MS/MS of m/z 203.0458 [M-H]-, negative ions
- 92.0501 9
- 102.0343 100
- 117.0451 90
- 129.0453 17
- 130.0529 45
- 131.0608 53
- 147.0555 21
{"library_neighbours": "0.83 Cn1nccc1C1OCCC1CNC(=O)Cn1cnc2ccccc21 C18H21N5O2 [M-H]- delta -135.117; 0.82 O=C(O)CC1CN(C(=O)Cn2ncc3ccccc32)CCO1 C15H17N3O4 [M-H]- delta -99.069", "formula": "C10H8N2O3", "fragments": "147.0555 C8H7N2O-; 131.0608 C8H7N2-; 130.0529 C8H6N2-; 129.0453 C8H5N2-; 117.0451 C7H5N2-", "groups": "carboxylic acid, benzene ring", "smiles": "O=C(O)Cn1c(=O)cnc2ccccc21", "instrument": "Orbitrap ID-X", "collision_energy": "NCE 60"}
